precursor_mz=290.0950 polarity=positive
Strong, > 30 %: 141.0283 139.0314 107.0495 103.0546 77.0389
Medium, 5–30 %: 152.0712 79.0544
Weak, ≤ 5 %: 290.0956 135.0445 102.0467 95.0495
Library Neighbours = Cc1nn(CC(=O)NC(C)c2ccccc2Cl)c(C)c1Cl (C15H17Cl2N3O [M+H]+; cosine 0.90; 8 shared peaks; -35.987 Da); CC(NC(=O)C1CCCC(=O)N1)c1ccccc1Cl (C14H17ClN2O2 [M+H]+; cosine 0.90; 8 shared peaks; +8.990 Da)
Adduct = [M+H]+
Formula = C16H16ClNO2
Precursor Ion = C16H17ClNO2+
Fragments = 152.0712 C8H10NO2+; 139.0314 C8H8Cl+; 107.0495 C7H7O+; 103.0546 C8H7+; 102.0467 C8H6+; 95.0495 C6H7O+; 79.0544 C6H7+; 77.0389 C6H5+
Name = N-[1-(2-chlorophenyl)ethyl]-2-phenoxyacetamide
Smiles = CC(NC(=O)COc1ccccc1)c1ccccc1Cl
Instrument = Bruker timsTOF Pro 2
Collision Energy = stepped 20/40/60 eV
Ccs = 167.0
